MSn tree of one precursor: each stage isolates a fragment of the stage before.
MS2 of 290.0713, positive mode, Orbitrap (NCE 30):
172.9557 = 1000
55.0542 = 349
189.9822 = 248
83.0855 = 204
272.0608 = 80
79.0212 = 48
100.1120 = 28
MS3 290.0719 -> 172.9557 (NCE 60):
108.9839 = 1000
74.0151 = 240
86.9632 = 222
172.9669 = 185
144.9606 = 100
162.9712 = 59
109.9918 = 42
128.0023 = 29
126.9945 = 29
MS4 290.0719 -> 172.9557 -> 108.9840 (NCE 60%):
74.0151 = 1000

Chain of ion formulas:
C13H18Cl2NO2+ -(C6H15NO)-> C7H3Cl2O+ -(CHClO)-> C6H2Cl+
1. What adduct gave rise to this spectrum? [M+H]+
2. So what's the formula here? C13H17Cl2NO2
3. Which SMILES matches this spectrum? CC(C)CC(CO)NC(=O)c1cc(Cl)cc(Cl)c1
